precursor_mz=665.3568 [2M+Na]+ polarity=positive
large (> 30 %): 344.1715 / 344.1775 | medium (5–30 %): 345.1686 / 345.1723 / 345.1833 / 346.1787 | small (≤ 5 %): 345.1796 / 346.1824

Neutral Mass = 321.1853
Formula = C17H24FN3O2
Instrument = Bruker timsTOF Pro 2
Collision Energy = 20 eV
Ccs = 264.2
